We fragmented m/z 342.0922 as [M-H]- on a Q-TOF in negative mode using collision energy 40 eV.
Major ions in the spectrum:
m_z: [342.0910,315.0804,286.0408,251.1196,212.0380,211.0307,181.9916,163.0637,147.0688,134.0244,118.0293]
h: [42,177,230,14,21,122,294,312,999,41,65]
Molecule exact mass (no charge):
343.0991
Give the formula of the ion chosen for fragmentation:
C17H16N3O3S-
Fragment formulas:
315.0804 C16H15N2O3S-; 181.9916 C7H4NO3S-; 147.0688 C9H9NO-
What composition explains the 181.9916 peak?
C7H4NO3S-
Which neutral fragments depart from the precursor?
CHN (hydrogen cyanide) to 315.0804
What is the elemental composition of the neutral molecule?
C17H17N3O3S
Rings/DBs:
11
Which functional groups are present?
amide; aniline nitrogen; nitrile; sulfonamide; benzene ring
Output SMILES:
CCC(=O)Nc1ccc(S(=O)(=O)Nc2ccc(CC#N)cc2)cc1
Name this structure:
N-(4-{[4-(cyanomethyl)phenyl]sulfamoyl}phenyl)propanamide
